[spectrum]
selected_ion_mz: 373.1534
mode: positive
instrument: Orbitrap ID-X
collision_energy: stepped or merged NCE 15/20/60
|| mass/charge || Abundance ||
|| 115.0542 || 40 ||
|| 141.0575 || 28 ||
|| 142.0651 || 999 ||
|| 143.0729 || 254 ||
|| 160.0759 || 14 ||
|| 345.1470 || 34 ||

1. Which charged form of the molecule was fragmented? [M+H]+
2. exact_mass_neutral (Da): 372.1447
3. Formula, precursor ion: C19H17N8O+
4. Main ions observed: 143.0729 C10H9N+, 142.0651 C10H8N+
5. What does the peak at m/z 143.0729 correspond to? C10H9N+
6. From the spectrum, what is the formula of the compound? C19H16N8O
7. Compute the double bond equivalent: 16
8. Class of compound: Organoheterocyclic compounds > Quinolines and derivatives
9. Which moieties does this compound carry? alcohol, benzene ring, pyridine, pyrazole
10. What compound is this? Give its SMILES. OCCn1cc(-c2cnc3nnn(Cc4ccc5ncccc5c4)c3n2)cn1
